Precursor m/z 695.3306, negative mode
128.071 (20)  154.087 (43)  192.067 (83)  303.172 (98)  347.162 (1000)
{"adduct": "[2M-H]-", "formula": "C18H24N2O5", "precursor_ion": "C36H47N4O10-", "fragments": "347.162 C18H23N2O5-, 303.172 C17H23N2O3-, 192.067 C10H10NO3-, 154.087 C8H12NO2-", "rdbe": "8", "smiles": "CC(C(=O)Nc1ccc2c(c1)OCCCO2)N1CCC(C(=O)O)CC1", "instrument": "Bruker timsTOF Pro 2", "collision_energy": "60 eV", "ccs": "254.7"}
